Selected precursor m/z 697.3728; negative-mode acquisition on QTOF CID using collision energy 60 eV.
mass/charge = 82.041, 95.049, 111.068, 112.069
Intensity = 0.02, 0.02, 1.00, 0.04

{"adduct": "[2M-H]-", "neutral_mass": "349.1903", "formula": "C20H23N5O", "fragments": "111.068 C4H7N4-", "smiles": "Cc1cccc(C(NC(=O)NCc2nc(C)n[nH]2)c2cccc(C)c2)c1", "name": "1-[bis(3-methylphenyl)methyl]-3-[(3-methyl-1H-1,2,4-triazol-5-yl)methyl]urea"}
